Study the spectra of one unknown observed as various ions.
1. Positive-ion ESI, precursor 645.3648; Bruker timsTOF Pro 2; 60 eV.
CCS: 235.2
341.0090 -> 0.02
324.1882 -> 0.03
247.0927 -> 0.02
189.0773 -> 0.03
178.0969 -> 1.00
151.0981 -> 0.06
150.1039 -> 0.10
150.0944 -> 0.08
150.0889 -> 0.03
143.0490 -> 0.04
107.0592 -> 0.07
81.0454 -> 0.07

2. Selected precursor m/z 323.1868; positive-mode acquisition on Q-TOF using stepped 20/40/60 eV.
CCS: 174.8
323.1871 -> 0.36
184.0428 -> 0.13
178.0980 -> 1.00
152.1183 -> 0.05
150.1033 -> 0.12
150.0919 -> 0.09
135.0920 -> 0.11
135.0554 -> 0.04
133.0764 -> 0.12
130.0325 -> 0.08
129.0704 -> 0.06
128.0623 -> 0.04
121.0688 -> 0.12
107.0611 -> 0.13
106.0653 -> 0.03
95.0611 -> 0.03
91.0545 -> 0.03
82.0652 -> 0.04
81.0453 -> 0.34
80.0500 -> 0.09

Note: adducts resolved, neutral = 322.1788 from 645.3648 as [2M+H]+, 322.1795 from 323.1868 as [M+H]+.
formula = C19H22N4O
fragments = from the [M+H]+ precursor, 178.0980 C9H12N3O+; 150.1033 C8H12N3+; 133.0764 C8H9N2+; 107.0611 C6H7N2+; 81.0453 C4H5N2+
smiles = O=C(NC1C2Cc3ccccc3C21)N1CCCC(c2cn[nH]c2)C1
